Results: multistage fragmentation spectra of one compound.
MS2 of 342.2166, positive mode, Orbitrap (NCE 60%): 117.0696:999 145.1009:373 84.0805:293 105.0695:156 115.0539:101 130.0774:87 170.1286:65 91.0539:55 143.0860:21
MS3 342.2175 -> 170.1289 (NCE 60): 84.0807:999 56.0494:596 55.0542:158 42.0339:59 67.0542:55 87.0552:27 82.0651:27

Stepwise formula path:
C20H28N3O2+ -(C12H12O)-> C8H16N3O+
Question: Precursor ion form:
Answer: [M+H]+
Question: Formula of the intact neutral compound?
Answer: C20H27N3O2
Question: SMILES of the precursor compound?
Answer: C1CCC(N2CCNC2=O)CN1C(=O)C1(c2ccccc2C)CCC1
